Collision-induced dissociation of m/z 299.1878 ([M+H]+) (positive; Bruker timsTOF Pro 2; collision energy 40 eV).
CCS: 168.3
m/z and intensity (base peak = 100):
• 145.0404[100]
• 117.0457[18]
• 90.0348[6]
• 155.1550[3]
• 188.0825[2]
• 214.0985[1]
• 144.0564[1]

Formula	C17H22N4O
Smiles	c12[nH]ncc1cccc2C(=O)N1CCN(C2CCCC2)CC1
